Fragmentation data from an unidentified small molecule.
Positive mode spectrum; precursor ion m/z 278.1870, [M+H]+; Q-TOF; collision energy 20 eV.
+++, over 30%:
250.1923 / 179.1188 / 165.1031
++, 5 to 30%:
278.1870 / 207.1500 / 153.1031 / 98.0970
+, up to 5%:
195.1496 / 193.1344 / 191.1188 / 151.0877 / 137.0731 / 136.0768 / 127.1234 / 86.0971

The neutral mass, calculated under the [M+H]+ assumption, is 278.1870 - 1.0073 = 277.1797 Da.
How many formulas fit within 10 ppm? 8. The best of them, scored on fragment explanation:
C8H23N9S 0.0 ppm, 5%
C12H24FN3O3 -1.6 ppm, 25%
C15H23N3O2 +2.5 ppm, 99%
C10H24ClN7 +5.6 ppm, 69%
C8H20FN9O +8.1 ppm, 97%
Coverage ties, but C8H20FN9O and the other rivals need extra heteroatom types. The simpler C15H23N3O2 is right (+2.5 ppm; RDBE 6).
Here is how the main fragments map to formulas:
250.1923 C14H24N3O+, loss of carbon monoxide (CO)
207.1500 C12H19N2O+, loss of C3H5NO
179.1188 C10H15N2O+, loss of C5H9NO
165.1031 C9H13N2O+, loss of C6H11NO
153.1031 C8H13N2O+, loss of C7H11NO
136.0768 C8H10NO+, loss of C7H14N2O
98.0970 C6H12N+, loss of C9H12N2O2
Solution: (3S)-4-[(6-ethoxypyridin-2-yl)methyl]-3-ethyl-1,4-diazepan-2-one (C15H23N3O2), SMILES CCOc1cccc(CN2CCCNC(=O)C2CC)n1.
